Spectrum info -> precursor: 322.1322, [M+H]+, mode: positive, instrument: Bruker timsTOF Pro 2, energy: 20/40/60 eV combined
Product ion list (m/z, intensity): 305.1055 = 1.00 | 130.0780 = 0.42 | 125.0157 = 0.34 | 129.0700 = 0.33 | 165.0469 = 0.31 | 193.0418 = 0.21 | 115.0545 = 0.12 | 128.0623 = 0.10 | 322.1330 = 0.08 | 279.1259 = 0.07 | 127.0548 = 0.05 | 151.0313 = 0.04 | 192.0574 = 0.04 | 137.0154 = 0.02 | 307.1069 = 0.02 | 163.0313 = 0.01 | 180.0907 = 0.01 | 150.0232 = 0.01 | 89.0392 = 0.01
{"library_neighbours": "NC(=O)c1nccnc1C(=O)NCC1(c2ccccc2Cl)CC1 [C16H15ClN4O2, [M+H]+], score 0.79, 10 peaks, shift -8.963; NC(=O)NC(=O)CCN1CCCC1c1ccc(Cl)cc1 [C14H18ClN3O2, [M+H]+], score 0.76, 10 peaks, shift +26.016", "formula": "C16H20ClN3O2", "fragments": "305.1055 C16H18ClN2O2+; 193.0418 C11H10ClO+; 165.0469 C10H10Cl+; 130.0780 C10H10+; 129.0700 C10H9+; 128.0623 C10H8+; 125.0157 C7H6Cl+; 115.0545 C9H7+", "groups": "amide; urea; benzene ring; pyrrolidine; aryl chloride", "smiles": "NC(=O)N1CCC(NC(=O)C2(Cc3ccccc3Cl)CC2)C1"}
